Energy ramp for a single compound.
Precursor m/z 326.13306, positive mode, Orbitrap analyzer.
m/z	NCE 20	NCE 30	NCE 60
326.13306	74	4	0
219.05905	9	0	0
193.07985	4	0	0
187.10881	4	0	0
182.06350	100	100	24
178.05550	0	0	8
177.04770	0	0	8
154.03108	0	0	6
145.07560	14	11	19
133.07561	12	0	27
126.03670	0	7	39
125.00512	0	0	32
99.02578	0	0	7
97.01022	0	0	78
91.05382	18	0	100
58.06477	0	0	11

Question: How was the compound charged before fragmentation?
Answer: [M+H]+
Question: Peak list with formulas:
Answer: 182.06350 C9H12NOS+; 145.07560 C9H9N2+; 126.03670 C6H8NS+; 125.00512 C6H5OS+; 97.01022 C5H5S+; 58.06477 C3H8N+
Question: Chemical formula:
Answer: C18H19N3OS
Question: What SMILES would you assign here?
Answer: O=C(Cc1cccs1)NCCCn1ccnc1-c1ccccc1
